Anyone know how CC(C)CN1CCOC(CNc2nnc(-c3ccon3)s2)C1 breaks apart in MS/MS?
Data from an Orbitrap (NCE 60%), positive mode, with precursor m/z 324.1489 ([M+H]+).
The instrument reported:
>30% at m/z 44.0493 [C2H6N+] / 56.0492 [C3H6N+] / 57.0696 [C4H9+] / 86.0055 / 95.0236 / 181.0175 [C6H5N4OS+] / 207.0331 [C8H7N4OS+] / 225.0439 [C8H9N4O2S+].
